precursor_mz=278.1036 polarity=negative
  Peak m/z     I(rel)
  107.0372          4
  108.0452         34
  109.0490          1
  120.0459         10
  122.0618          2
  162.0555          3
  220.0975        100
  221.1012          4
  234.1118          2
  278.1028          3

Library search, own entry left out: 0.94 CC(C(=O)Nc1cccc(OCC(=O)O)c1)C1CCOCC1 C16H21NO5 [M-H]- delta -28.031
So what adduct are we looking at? [M-H]-
Deduce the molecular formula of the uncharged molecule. C14H17NO5
Main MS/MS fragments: 220.0975 C12H14NO3-, 120.0459 C7H6NO-, 108.0452 C6H6NO-
Functional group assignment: carboxylic acid; amide; methoxy; benzene ring
SMILES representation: c1cc(NC(=O)C2CC(OC)C2)cc(OCC(=O)O)c1
What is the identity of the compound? 2-[3-(3-methoxycyclobutaneamido)phenoxy]acetic acid
MS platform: Bruker timsTOF Pro 2
CE: stepped 20/40/60 eV
CCS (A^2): 177.6
